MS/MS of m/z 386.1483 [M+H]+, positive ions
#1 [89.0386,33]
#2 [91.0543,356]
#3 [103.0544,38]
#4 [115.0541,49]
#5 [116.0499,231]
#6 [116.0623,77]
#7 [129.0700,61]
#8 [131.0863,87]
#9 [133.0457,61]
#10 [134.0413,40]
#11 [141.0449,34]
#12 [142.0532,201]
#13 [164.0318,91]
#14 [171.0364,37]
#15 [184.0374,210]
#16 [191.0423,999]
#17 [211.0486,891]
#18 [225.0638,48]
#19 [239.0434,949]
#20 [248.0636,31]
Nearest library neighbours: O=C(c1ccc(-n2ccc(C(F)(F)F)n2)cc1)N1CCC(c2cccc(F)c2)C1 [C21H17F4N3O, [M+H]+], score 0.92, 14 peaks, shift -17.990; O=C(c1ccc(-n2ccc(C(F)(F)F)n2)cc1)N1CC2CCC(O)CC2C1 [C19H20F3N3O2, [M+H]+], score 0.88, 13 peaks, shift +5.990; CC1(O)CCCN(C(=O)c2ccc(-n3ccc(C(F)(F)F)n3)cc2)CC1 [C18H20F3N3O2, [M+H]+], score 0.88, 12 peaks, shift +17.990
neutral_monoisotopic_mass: 385.1402
Formula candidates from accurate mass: C23H22ClF2N (+0.4 ppm), C17H20N7O2P (-1.5 ppm), C21H18F3N3O (+2.1 ppm), C10H20F5N5O5 (+6.7 ppm), C19H20FN5OS (+9.8 ppm); 104 CHNOPSFCl formulas within 10 ppm
Write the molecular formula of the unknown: C21H18F3N3O
Interpret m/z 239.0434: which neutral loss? C10H13N
Which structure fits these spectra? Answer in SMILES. O=C(c1ccc(-n2ccc(C(F)(F)F)n2)cc1)N1CCC(c2ccccc2)C1
Identify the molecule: 1-[4-(3-phenylpyrrolidine-1-carbonyl)phenyl]-3-(trifluoromethyl)-1H-pyrazole
Which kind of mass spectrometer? Bruker timsTOF Pro 2
Collision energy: 60 eV
Collision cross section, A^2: 197.8
